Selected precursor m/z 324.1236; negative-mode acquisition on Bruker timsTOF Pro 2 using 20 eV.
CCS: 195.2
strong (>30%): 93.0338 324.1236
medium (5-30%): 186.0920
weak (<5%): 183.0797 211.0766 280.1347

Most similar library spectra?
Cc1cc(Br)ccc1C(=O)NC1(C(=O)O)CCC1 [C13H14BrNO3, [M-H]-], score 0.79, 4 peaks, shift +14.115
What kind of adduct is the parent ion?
[M-H]-
Formula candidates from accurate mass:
C19H19NO4 (-1.6 ppm), C8H20F4N5O2P (+5.5 ppm), C13H21F2NO6 (-8.7 ppm); 46 CHNOPSFCl formulas within 10 ppm
What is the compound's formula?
C19H19NO4
Identify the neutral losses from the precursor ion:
CO2 (carbon dioxide) to 280.1347
Which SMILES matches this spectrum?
O=C(O)C1CCCN1C(=O)c1ccc(COc2ccccc2)cc1
